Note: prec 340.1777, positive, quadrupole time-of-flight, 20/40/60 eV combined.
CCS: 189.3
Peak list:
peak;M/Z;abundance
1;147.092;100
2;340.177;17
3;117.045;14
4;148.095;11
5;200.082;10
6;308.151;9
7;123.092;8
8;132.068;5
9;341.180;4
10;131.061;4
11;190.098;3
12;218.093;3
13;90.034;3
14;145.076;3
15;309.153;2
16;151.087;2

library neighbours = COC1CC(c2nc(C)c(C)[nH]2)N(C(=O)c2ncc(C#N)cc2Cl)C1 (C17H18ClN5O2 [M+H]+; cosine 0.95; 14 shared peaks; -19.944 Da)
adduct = [M+H]+
candidate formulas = C18H21N5O2 (+2.6 ppm), C14H26FNO7 (+3.2 ppm), C13H21F4N5O (+6.5 ppm), C15H31ClNO3P (-7.6 ppm), C12H26ClN5O4 (+9.1 ppm); 33 CHNOPSFCl formulas within 10 ppm
formula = C18H21N5O2
fragments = 308.151 C17H18N5O+, 200.082 C11H10N3O+, 190.098 C10H12N3O+, 147.092 C9H11N2+, 132.068 C8H8N2+, 131.061 C8H7N2+, 123.092 C7H11N2+, 117.045 C7H5N2+
smiles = COC1CC(c2nc(C)c(C)[nH]2)N(C(=O)c2cc(C)c(C#N)cn2)C1
